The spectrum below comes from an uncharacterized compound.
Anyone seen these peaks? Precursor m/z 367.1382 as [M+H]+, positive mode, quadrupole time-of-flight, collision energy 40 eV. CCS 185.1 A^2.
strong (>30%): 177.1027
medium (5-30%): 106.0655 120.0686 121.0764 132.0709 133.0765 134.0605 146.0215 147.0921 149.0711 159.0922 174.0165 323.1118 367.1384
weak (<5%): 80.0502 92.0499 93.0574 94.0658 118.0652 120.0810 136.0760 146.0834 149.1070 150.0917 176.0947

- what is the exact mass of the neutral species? 366.1304
- Composition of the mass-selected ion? C17H18F3N4O2+
- What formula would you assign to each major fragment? 177.1027 C10H13N2O+, 174.0165 C7H3F3NO+, 133.0765 C8H9N2+
- The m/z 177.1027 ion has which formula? C10H13N2O+
- Proposed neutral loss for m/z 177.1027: C7H5F3N2O
- Assigned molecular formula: C17H17F3N4O2
- rdbe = 10
- Which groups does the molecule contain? amide, aniline nitrogen, pyridine, morpholine, trifluoromethyl
- What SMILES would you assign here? O=C(NCc1cccc(N2CCOCC2)n1)c1cncc(C(F)(F)F)c1
